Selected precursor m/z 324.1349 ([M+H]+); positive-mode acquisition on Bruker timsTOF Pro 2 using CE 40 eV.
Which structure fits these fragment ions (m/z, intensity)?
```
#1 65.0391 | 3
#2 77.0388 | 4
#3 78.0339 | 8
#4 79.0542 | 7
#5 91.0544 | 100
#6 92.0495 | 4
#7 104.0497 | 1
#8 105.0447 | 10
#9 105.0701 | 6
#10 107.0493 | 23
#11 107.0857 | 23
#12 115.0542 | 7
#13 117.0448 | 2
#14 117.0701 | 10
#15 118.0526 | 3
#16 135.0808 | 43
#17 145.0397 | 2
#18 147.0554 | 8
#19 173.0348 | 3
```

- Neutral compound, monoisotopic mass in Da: 323.1270
- What's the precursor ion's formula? C18H18N3O3+
- Loss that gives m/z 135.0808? C9H7N3O2
- What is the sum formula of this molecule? C18H17N3O3
- What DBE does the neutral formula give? 12
- Functional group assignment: amide, benzene ring, pyridine
- Assigned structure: CCOc1ccccc1CNC(=O)c1cc(-c2ccccn2)no1
